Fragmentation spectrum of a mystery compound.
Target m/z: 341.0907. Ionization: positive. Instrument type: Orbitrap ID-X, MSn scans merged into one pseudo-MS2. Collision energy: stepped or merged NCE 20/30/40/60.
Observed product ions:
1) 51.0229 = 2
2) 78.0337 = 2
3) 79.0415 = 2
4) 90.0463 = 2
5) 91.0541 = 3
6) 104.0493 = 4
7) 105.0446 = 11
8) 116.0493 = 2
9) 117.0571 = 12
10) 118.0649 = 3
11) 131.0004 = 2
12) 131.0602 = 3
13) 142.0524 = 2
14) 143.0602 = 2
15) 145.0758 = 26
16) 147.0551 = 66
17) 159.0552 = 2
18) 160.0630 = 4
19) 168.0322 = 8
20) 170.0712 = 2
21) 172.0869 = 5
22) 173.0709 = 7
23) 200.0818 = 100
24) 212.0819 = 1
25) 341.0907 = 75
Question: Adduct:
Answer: [M+H]+
Question: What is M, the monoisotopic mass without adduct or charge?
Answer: 340.0839
Question: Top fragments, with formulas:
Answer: 200.0818 C11H10N3O+; 172.0869 C10H10N3+; 168.0322 C7H7ClN3+; 105.0446 C6H5N2+
Question: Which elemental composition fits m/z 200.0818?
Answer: C11H10N3O+
Question: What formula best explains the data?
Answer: C16H13ClN6O
Question: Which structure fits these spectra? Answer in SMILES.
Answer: O=c1ccc(-c2ccncc2)nn1C1CN(c2ncc(Cl)cn2)C1
